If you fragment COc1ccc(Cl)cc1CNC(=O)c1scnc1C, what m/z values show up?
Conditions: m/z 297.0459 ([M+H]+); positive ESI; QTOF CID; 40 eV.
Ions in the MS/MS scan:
# STRONG
100.022 [C4H6NS+]	125.016 [C7H6Cl+]	155.026 [C8H8ClO+]
# MEDIUM
73.011	99.014 [C4H5NS+]	126.001 [C5H4NOS+]	156.021 [C7H7ClNO+]
CCS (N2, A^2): 171.5
